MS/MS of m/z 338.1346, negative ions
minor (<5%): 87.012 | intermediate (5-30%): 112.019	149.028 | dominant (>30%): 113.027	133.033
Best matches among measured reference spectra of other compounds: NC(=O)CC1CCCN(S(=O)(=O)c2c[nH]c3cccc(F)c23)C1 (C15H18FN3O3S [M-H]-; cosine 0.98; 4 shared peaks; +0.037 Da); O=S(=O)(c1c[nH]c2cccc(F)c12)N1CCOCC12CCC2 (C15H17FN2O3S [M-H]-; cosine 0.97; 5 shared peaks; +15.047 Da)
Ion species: [M-H]-
Mass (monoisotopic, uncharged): 339.1417
Identify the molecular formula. C16H22FN3O2S
Which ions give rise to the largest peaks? 133.033 C5H9O2S-; 113.027 C8H3N-; 112.019 C8H2N-
Structural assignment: CCN(C)CC1CCN(S(=O)(=O)c2c[nH]c3cccc(F)c23)C1
Assigned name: ethyl({1-[(4-fluoro-1H-indol-3-yl)sulfonyl]pyrrolidin-3-yl}methyl)methylamine
Instrument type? Bruker timsTOF Pro 2
CE: 60 eV
CCS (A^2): 172.3
